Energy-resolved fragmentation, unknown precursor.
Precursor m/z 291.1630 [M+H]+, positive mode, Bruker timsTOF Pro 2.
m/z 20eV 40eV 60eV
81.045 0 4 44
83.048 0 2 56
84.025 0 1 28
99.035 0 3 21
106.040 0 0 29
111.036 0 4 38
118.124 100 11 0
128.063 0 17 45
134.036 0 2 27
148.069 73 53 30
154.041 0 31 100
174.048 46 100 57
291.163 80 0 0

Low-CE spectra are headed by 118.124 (C6H16NO+); high-CE spectra are headed by 154.041 (C6H5FN3O+).
formula	C12H20F2N4O2
smiles	CC(C)(C)C(CO)NC(=O)Nc1ccn(CC(F)F)n1
